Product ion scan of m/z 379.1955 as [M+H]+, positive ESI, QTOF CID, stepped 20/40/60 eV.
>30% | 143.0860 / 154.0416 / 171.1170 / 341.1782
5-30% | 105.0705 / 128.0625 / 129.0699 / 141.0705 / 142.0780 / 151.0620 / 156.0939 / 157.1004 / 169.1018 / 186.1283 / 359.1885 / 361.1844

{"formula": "C19H24F2N4O2", "smiles": "Cc1cccc(CC2(O)CCN(C(=O)Nc3cnn(C)c3C(F)F)CC2)c1"}
